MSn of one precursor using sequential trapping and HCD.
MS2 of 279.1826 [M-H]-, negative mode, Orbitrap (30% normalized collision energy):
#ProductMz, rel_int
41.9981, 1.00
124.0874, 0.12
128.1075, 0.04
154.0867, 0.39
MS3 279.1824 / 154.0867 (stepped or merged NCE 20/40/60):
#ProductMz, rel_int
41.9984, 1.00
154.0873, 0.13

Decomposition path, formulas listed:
C14H23N4O2-, minus C6H11N3 gives C8H12NO2-
formula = C14H24N4O2
smiles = CCc1nn(C)cc1NC(=O)NCC1(O)CCCCC1
name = 3-(3-ethyl-1-methyl-1H-pyrazol-4-yl)-1-[(1-hydroxycyclohexyl)methyl]urea
